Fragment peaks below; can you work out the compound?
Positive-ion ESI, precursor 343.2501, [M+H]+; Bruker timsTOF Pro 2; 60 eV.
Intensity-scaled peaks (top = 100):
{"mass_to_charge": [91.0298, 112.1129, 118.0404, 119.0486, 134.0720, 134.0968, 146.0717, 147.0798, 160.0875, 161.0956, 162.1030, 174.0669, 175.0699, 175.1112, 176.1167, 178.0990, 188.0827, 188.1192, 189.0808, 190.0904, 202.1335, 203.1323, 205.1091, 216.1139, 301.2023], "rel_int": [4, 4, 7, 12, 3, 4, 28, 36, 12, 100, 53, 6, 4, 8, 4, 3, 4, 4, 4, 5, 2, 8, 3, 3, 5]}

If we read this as [M+H]+, the neutral should be 343.2501 - 1.0073 = 342.2428 Da.
Entry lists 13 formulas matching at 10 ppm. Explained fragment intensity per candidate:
C17H31FN4O2 -0.8 ppm, 6%
C12H32ClFN8 +1.7 ppm, 6%
C18H35N2O2P -2.3 ppm, 6%
C20H30N4O +2.5 ppm, 95%
C13H27FN10 +7.0 ppm, 70%
The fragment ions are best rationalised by C20H30N4O (delta +2.5 ppm, RDBE 8).
Product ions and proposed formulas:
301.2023 C17H25N4O+, loss of propene (C3H6)
188.1192 C11H14N3+, loss of C9H17NO
188.0827 C10H10N3O+, loss of C10H21N
162.1030 C9H12N3+, loss of C11H19NO
160.0875 C9H10N3+, loss of C11H21NO
112.1129 C7H14N+, loss of C13H17N3O
Bond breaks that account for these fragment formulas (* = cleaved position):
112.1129 *N1CCCC1C(C)C
The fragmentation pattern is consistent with CC(C)c1cc(C(=O)N2CCCC2C(C)C)c2cnn(C(C)C)c2n1, formula C20H30N4O.
